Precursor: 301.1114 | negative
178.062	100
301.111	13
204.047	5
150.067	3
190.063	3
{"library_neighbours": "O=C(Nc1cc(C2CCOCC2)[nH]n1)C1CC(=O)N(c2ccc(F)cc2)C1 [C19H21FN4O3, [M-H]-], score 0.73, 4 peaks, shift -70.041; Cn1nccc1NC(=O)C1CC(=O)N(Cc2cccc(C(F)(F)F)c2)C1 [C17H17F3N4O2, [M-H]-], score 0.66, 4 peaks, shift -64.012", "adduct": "[M-H]-", "neutral_mass": "302.1179", "formula": "C15H15FN4O2", "fragments": "204.047 C11H7FNO2-, 178.062 C8H8N3O2-, 150.067 C7H8N3O-", "rdbe": "10", "groups": "amide, lactam, benzene ring, pyrazole, aryl fluoride", "smiles": "Cc1cc(NC(=O)C2CC(=O)N(c3ccc(F)cc3)C2)[nH]n1", "instrument": "Bruker timsTOF Pro 2", "collision_energy": "20 eV", "ccs": "174.3"}
